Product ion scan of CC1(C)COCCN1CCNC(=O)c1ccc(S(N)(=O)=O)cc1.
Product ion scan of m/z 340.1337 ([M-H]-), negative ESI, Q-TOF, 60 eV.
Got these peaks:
strong (>30%): 92.051 [C6H6N-] 147.056 155.004 [C6H5NO2S-]
medium (5-30%): 211.018 [C8H7N2O3S-] 117.046
weak (<5%): 91.042 77.967 [NO2S-] 79.982 [H2NO2S-] 119.038 [C7H5NO-] 78.973 [HNO2S-] 157.063
